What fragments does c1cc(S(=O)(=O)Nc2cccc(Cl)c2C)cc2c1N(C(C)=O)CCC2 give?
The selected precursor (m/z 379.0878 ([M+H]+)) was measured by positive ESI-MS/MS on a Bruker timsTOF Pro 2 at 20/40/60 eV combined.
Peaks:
(118.066 6), (132.082 48), (133.089 47), (148.077 24), (174.092 40), (175.100 42), (238.054 26), (379.088 100)
CCS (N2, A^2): 184.7
